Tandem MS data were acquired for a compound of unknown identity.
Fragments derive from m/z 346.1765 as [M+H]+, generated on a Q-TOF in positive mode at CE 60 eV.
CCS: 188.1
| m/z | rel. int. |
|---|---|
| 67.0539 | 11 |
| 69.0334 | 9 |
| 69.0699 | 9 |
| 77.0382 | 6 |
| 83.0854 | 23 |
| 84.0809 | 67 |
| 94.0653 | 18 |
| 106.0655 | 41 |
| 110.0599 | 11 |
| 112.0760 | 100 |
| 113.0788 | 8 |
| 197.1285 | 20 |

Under [M+H]+, neutral M equals 346.1765 - 1.0073 = 345.1692 Da.
Considering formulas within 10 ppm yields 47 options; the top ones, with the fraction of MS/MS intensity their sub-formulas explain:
C11H23N9O2S -0.9 ppm, 98%
C18H23N3O4 +1.1 ppm, 98%
C15H24FN3O5 -2.2 ppm, 98%
Parsimony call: C18H23N3O4 (+1.1 ppm, RDBE 9) beats C11H23N9O2S, which covers the fragments equally but needs more heteroatom kinds.
Assigned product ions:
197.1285 C10H17N2O2+, loss of C8H7NO2
112.0760 C6H10NO+, loss of C12H14N2O3
110.0599 C6H8NO+, loss of C12H16N2O3
106.0655 C7H8N+, loss of C11H16N2O4
94.0653 C6H8N+, loss of C12H16N2O4
84.0809 C5H10N+, loss of C13H14N2O4; tetrahydropyridinium (piperidine type)
69.0699 C5H9+, loss of C13H15N3O4
69.0334 C4H5O+, loss of C14H19N3O3
67.0539 C5H7+, loss of C13H17N3O4
Give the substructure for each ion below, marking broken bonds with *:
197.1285 *CCCC(=O)N1CCC(C(N)=O)CC1
84.0809 *C1CCN(*)CC1
69.0334 *CCCC(*)=O
With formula C18H23N3O4, the structure that explains the spectrum is c1(OC)cc(C#N)ccc1OCCCC(=O)N1CCC(C(N)=O)CC1.
